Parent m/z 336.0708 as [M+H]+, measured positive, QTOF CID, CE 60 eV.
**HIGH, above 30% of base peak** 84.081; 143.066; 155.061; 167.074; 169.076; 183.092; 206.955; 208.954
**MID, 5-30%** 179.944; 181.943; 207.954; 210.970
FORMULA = C15H18BrN3O
SMILES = CCC(=O)NC1CCCN(c2ccc(Br)cc2C#N)C1
NAME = N-[1-(4-bromo-2-cyanophenyl)piperidin-3-yl]propanamide
